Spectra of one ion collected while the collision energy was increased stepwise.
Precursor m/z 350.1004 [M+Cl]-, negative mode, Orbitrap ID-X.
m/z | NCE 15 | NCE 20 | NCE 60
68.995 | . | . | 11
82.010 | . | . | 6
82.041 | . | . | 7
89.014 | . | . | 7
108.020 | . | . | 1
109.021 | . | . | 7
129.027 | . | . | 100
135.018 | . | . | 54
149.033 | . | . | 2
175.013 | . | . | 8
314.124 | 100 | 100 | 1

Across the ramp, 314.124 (C13H15F3N5O-) is the base peak at the low end and 129.027 (C5H3F2N2-) at the high end.
fragments: 314.124 C13H15F3N5O-; 135.018 C4H2F3N2-; 129.027 C5H3F2N2-; 68.995 CF3-
formula: C13H16F3N5O
smiles: CCCCn1nccc1NC(=O)Cn1ccc(C(F)(F)F)n1
